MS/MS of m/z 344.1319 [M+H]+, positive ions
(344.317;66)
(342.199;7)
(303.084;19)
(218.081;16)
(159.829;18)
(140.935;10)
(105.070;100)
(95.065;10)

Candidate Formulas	C11H20ClF6N3 (-1.1 ppm), C19H21NO3S (+1.2 ppm), C10H18N9O3P (-7.0 ppm), C15H17N7OS (+9.0 ppm), C11H22FN3O6S (+9.6 ppm); 64 CHNOPSFCl formulas within 10 ppm
Formula	C19H21NO3S
Smiles	c12ccccc1C1(CCN(S(=O)(=O)Cc3cccc(C)c3)C1)OC2
Instrument	Bruker timsTOF Pro 2
Collision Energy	20/40/60 eV combined
Ccs	199.7
